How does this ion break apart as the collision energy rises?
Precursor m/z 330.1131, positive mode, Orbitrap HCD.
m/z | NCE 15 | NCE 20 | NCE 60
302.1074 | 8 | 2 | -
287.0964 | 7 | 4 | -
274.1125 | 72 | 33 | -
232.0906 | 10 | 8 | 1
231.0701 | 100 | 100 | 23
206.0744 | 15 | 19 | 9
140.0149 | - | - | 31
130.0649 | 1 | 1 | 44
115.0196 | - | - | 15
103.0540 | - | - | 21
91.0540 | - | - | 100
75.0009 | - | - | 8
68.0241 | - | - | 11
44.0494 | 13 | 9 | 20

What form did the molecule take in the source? [M+H]+. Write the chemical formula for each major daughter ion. 206.0744 C10H12N3S+, 115.0196 C3H5N3S+, 103.0540 C8H7+, 91.0540 C7H7+, 68.0241 C2H2N3+, 44.0494 C2H6N+. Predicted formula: C14H15N7OS. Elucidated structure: CC(C(=O)Nc1nnc(CCc2ccccc2)s1)n1cnnn1.
